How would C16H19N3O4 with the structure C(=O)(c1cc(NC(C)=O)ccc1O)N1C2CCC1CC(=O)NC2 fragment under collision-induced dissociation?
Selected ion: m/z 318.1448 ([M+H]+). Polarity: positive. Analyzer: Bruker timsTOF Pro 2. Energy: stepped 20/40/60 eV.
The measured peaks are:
- S >30%: 99.092 [C5H11N2+]	178.050 [C9H8NO3+]	276.134 [C14H18N3O3+]	318.145 [C16H20N3O4+]
- M 5-30%: 80.050 [C5H6N+]	82.065 [C5H8N+]	108.045 [C6H6NO+]	123.092 [C7H11N2+]	136.040 [C7H6NO2+]	141.103 [C7H13N2O+]	150.055 [C8H8NO2+]	300.135 [C16H18N3O3+]
Collision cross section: 169.5
